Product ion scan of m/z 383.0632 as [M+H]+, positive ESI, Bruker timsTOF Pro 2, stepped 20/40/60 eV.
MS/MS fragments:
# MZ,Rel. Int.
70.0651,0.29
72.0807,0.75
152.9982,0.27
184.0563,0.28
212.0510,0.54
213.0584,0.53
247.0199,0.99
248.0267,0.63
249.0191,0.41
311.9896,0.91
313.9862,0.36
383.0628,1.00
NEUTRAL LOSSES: C4H9N (pyrrolidine) to 311.9896
FORMULA: C17H16ClFN2O3S
SMILES: O=C(c1ccc(Cl)cc1NS(=O)(=O)c1ccccc1F)N1CCCC1
